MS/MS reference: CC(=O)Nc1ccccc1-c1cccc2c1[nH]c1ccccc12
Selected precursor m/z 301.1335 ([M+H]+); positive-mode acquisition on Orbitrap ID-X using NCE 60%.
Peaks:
43.018 19
70.029 3
93.057 3
130.065 4
166.065 53
167.073 59
217.089 7
218.096 3
241.089 24
242.096 45
243.104 21
244.100 5
257.107 5
258.115 26
259.123 100
